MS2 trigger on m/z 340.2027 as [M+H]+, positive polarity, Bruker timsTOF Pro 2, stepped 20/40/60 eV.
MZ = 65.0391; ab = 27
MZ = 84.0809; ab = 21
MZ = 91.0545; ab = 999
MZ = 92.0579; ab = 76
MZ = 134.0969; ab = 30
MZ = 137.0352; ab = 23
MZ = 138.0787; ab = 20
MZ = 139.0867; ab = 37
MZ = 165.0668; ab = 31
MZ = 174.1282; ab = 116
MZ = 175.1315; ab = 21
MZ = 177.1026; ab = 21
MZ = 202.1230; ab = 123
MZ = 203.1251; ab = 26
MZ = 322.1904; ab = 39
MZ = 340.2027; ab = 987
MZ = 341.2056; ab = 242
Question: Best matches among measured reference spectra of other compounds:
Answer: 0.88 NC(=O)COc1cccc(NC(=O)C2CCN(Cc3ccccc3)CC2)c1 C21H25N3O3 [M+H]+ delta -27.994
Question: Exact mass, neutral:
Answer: 339.1947
Question: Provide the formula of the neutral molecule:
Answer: C20H25N3O2
Question: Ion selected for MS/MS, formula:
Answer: C20H26N3O2+
Question: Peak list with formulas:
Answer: 322.1904 C20H24N3O+; 202.1230 C13H16NO+; 174.1282 C12H16N+; 139.0867 C7H11N2O+; 91.0545 C7H7+
Question: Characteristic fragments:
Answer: 91.0545 = benzyl/tropylium, 84.0809 = tetrahydropyridinium (piperidine type)
Question: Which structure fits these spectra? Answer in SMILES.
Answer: CCn1cc(NC(=O)C2CCCN(Cc3ccccc3)C2)ccc1=O
